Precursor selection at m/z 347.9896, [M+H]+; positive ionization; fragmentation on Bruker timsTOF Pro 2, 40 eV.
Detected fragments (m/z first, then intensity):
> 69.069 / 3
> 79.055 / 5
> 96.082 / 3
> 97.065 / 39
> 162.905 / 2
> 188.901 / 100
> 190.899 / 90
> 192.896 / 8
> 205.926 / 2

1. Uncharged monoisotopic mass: 346.9827
2. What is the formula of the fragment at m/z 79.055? C6H7+
3. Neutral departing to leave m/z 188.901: C7H13NO3
4. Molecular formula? C12H14BrNO4S
5. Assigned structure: O=C(NCC1(C(=O)O)CCOCC1)c1csc(Br)c1
